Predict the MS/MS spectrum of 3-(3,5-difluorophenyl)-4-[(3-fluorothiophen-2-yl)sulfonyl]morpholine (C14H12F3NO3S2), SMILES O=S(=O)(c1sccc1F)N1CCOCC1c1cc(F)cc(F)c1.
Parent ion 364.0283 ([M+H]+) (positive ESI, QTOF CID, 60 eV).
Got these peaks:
62.970 ... 4%
68.979 ... 8%
88.985 ... 59%
100.986 ... 34% C4H2FS+
116.981 ... 100%
127.034 ... 3% C7H5F2+
127.038 ... 3%
140.029 ... 5% C7H4F2N+
151.037 ... 5%
153.034 ... 4%
153.039 ... 4%
164.946 ... 13%
164.950 ... 12%
166.044 ... 4%
166.945 ... 9%
168.059 ... 8%
Ion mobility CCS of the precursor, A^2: 163.4
